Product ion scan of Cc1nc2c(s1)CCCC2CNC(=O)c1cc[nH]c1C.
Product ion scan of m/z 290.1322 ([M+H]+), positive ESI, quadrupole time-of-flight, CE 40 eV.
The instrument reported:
80.0509 3
91.0552 2
108.0453 100
125.0427 6
154.0695 7
166.0694 48
183.0963 12
CCS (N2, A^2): 167.5
